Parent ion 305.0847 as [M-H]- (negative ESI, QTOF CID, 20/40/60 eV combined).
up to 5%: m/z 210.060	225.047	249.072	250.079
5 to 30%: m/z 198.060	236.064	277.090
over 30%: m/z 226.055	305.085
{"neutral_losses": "CO (carbon monoxide) to 277.090", "formula": "C17H11FN4O", "smiles": "c1cc2nc(-c3ccc(Oc4cnccn4)cc3)[nH]c2cc1F"}
